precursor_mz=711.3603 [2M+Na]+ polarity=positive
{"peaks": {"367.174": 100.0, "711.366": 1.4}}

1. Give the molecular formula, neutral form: C18H24N4O3
2. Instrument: Bruker timsTOF Pro 2
3. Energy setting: 20 eV
4. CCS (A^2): 259.4
